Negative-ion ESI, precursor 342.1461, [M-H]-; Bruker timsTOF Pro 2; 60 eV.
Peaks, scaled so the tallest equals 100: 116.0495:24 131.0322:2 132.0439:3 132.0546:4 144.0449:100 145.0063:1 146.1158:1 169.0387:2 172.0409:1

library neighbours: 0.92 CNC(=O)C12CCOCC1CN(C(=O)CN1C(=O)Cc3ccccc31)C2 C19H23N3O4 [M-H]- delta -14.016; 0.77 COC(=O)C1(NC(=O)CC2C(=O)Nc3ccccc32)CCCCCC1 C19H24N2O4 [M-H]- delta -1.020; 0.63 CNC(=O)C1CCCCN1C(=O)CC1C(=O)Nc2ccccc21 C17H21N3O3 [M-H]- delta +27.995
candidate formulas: C18H21N3O4 (+0.5 ppm), C16H23F2N3OS (+1.1 ppm), C11H26N3O7P (+7.4 ppm); 51 CHNOPSFCl formulas within 10 ppm
formula: C18H21N3O4
smiles: NC(=O)C12CCOCC1CN(C(=O)CN1C(=O)Cc3ccccc31)C2
